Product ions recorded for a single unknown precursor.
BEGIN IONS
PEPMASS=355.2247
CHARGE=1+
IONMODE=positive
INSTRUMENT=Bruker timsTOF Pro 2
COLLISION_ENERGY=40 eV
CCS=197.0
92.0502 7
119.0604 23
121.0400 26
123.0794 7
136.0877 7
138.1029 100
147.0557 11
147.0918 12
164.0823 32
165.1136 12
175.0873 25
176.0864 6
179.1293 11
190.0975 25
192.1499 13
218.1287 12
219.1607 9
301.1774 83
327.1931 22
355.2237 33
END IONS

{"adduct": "[M+H]+", "formula": "C19H26N6O", "smiles": "CC(C)c1nnc2n1CCN(C(=O)c1ccnc(NC3CCC3)c1)C2C", "name": "N-cyclobutyl-4-[8-methyl-3-(propan-2-yl)-5H,6H,7H,8H-[1,2,4]triazolo[4,3-a]pyrazine-7-carbonyl]pyridin-2-amine"}
